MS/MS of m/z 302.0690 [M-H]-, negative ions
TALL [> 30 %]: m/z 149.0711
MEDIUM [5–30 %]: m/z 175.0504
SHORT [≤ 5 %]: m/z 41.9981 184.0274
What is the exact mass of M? 303.0775. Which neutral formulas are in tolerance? C13H18FNO2S2 (-0.1 ppm), C10H15Cl2N7 (-1.1 ppm), C15H14ClN3O2 (-3.9 ppm); 26 CHNOPSFCl formulas within 5 ppm. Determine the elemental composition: C15H14ClN3O2. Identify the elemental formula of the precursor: C15H13ClN3O2-. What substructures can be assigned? amide, urea, benzene ring, aryl chloride. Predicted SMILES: O=C(Cc1ccccc1)NNC(=O)Nc1cccc(Cl)c1. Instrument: Orbitrap ID-X. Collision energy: 20% (normalized).
